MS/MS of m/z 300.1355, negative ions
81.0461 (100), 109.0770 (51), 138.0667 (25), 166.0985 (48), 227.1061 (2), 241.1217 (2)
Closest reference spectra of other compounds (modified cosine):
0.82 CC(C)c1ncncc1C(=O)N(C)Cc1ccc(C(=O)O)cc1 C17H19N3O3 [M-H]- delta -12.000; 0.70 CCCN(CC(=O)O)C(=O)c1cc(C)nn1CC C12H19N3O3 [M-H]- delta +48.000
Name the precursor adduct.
[M-H]-
Candidate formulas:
C16H19N3O3 (+0.4 ppm), C11H22F3N3OS (-2.6 ppm), C9H16FN9O2 (+5.6 ppm); 30 CHNOPSFCl formulas within 10 ppm
Neutral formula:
C16H19N3O3
Assigned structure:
CCn1nc(C)cc1C(=O)N(C)Cc1ccc(C(=O)O)cc1
Assigned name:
4-{[1-(1-ethyl-3-methyl-1H-pyrazol-5-yl)-N-methylformamido]methyl}benzoic acid
MS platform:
Bruker timsTOF Pro 2
Which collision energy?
40 eV
Collision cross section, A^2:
186.2
